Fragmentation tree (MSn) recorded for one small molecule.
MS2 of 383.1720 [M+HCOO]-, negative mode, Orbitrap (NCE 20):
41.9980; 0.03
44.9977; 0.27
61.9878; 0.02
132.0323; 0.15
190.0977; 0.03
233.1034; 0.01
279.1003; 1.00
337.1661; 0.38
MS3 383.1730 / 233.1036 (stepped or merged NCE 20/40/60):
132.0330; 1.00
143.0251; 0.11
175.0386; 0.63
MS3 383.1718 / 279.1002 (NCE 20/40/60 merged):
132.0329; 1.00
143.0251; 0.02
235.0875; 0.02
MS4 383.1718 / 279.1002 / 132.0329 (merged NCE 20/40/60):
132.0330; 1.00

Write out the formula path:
C20H23N4O4-, minus C9H10O2 gives C11H13N4O2-
C20H23N4O4-, minus C4H10NO2 gives C16H13N3O2-, minus C9H9NO gives C7H4N2O-
Composition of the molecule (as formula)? C19H22N4O2. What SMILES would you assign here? c1(NC(=O)NCCc2ccccc2)ccc2onc(CN(C)C)c2c1.
